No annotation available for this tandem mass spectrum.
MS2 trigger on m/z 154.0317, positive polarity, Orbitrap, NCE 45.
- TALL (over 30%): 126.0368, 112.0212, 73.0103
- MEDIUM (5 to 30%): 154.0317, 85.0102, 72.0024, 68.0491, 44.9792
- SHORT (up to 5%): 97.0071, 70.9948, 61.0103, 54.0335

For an [M+H-H2O]+ ion, the uncharged species has mass 154.0317 + 17.0033 = 171.0350 Da.
At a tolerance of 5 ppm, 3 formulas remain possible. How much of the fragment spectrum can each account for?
C7H9NO2S -2.4 ppm, 99%
C4H7F2NO4 +3.9 ppm, 5%
best_formula=C7H9NO2S ppm_error=-2.4 rdbe=4
Consistent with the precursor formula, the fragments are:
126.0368 C6H8NS+, loss of carbon monoxide (CO)
112.0212 C5H6NS+, loss of C2H2O
Rough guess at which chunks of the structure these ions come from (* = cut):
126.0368 *CCc1nc(C)cs1
112.0212 *Cc1nc(C)cs1
Thus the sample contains 3-(4-methyl-1,3-thiazol-2-yl)propanoic acid (C7H9NO2S), drawn as Cc1csc(CCC(=O)O)n1.
